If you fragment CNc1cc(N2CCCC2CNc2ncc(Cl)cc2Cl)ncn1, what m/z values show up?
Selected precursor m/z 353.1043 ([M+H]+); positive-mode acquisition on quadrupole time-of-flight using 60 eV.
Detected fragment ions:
81.0453,93 [C4H5N2+] 109.0638,30 [C5H7N3+] 137.0826,55 [C6H9N4+] 145.9561,26 [C5H2Cl2N+] 149.0857,65 163.0981,100 [C8H11N4+] 174.9827,32 [C6H5Cl2N2+] 191.1297,89 [C10H15N4+]
CCS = 179.7
